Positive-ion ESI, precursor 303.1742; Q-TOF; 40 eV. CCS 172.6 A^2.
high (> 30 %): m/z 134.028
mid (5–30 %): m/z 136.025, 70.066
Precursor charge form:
[M+H]+
So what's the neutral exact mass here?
302.1664
Elemental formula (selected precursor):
C14H27N2O3S+
For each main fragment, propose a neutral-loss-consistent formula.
134.028 C4H8NO2S+; 70.066 C4H8N+
Can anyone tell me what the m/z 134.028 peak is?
C4H8NO2S+
For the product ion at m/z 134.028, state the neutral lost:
C10H19NO
Key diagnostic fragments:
70.066 = pyrrolinium (proline/pyrrolidine immonium)
Which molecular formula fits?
C14H26N2O3S
Degree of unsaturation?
3
What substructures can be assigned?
amide; sulfonamide; pyrrolidine
Proposed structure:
CC(C)(C)CC1CCCN1C(=O)CN1CCCS1(=O)=O
